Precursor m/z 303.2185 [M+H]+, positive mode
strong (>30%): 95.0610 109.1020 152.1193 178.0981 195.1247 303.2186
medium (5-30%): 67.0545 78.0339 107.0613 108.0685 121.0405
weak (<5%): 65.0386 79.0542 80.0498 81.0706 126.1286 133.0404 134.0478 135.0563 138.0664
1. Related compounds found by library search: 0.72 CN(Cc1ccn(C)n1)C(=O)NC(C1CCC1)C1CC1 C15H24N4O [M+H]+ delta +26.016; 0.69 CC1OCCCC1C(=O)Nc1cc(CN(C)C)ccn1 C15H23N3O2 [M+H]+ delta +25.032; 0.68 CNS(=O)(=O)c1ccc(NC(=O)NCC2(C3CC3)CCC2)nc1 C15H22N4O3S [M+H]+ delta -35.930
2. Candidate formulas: C17H26N4O (+1.9 ppm), C14H27FN4O2 (-1.9 ppm), C15H31N2O2P (-3.6 ppm); 9 CHNOPSFCl formulas within 10 ppm
3. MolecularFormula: C17H26N4O
4. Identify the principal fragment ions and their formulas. 195.1247 C9H15N4O+, 178.0981 C9H12N3O+, 95.0610 C5H7N2+
5. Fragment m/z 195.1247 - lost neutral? C8H12
6. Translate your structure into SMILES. C1CC(NC(=O)Nc2cc(CN(C)C)ccn2)CC2(C1)CC2
7. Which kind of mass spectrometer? Bruker timsTOF Pro 2
8. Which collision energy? stepped 20/40/60 eV
9. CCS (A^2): 184.4
